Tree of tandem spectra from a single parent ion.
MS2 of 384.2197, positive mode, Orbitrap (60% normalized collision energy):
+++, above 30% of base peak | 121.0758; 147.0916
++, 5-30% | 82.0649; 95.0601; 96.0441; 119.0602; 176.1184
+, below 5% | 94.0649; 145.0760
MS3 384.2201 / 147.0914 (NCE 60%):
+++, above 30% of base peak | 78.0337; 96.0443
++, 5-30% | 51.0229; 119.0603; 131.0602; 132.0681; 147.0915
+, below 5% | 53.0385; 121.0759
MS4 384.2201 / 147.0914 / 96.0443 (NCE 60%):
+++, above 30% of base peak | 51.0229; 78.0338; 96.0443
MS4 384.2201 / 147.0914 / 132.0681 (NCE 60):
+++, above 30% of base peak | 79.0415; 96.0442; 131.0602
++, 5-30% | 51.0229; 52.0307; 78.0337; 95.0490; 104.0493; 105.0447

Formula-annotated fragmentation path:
C21H27FN5O+, minus C12H16FN3O gives C9H11N2+, minus CH3 gives C8H8N2+
What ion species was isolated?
[M+H]+
Chemical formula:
C21H26FN5O
Can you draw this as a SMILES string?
CN1CCCN(C(=O)CN2CCN(c3ccccn3)CC2)c2ccc(F)cc21
